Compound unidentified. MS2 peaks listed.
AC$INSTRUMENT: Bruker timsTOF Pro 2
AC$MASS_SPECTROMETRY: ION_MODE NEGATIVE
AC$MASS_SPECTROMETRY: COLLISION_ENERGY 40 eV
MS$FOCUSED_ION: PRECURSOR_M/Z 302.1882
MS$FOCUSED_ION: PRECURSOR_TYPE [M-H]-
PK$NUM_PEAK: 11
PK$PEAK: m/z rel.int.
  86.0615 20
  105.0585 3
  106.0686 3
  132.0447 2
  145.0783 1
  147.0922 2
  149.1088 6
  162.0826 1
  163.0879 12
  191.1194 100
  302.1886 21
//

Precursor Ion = C17H24N3O2-
Fragments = 191.1194 C11H15N2O-; 163.0879 C9H11N2O-; 86.0615 C4H8NO-
Formula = C17H25N3O2
Rdbe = 7
Smiles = O=C(C)N(CC)Cc1cccc(NC(=O)C2CCCCN2)c1
Name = (2S)-N-{3-[(N-ethylacetamido)methyl]phenyl}piperidine-2-carboxamide
